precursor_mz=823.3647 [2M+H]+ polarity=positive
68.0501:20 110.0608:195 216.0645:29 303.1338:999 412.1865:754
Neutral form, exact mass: 411.1794. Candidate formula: C22H25N3O5. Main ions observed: 412.1865 C22H26N3O5+, 303.1338 C16H19N2O4+, 110.0608 C6H8NO+. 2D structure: c1(COC2CCN(C(=O)c3ccc(CN4C(=O)CCC4=O)cc3)C2)c(C)noc1C. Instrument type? Bruker timsTOF Pro 2. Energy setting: stepped 20/40/60 eV. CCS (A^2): 273.0.
